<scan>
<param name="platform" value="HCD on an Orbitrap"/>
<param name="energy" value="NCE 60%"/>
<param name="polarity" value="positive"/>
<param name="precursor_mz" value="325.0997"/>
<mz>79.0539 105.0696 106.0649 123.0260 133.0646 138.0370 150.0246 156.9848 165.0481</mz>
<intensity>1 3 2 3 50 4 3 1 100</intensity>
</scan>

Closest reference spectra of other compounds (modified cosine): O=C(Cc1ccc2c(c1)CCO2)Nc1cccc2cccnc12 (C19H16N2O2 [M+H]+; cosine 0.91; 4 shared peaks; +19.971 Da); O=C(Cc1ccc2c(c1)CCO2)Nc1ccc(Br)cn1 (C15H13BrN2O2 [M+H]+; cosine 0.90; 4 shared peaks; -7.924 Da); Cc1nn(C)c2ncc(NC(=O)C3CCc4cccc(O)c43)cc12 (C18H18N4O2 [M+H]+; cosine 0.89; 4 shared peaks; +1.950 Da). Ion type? [M+H]+. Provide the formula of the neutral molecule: C18H16N2O2S. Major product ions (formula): 165.0481 C8H9N2S+, 133.0646 C9H9O+, 105.0696 C8H9+. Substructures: amide; benzene ring; thiazole. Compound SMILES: Cc1ccc2nc(NC(=O)Cc3ccc4c(c3)CCO4)sc2c1.
